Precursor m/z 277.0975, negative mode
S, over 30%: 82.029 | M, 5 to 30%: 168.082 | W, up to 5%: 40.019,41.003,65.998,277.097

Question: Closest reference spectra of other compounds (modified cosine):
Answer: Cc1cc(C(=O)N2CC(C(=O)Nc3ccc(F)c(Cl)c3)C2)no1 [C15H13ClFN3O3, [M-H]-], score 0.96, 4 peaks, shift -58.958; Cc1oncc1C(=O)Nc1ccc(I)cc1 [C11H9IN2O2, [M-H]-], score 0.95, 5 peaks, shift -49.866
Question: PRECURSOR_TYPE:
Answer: [M-H]-
Question: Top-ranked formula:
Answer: C17H14N2O2
Question: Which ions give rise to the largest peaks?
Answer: 168.082 C12H10N-; 82.029 C4H4NO-
Question: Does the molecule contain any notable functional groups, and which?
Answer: amide; nitrile; benzene ring
Question: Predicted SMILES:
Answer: CC(O)=C(C#N)C(=O)Nc1ccc(-c2ccccc2)cc1
Question: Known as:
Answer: hDHODH-IN-1
Question: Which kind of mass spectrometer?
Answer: Orbitrap ID-X
Question: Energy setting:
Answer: 30% (normalized)
